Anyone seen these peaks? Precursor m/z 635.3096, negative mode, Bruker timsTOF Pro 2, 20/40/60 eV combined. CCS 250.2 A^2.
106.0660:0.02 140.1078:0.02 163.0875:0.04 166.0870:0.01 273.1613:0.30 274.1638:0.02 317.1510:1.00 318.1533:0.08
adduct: [2M-H]-
formula: C17H22N2O4
fragments: 317.1510 C17H21N2O4-, 273.1613 C16H21N2O2-, 163.0875 C9H11N2O-
smiles: Cc1ccc(NC(=O)CN2CCCCCCC2=O)cc1C(=O)O
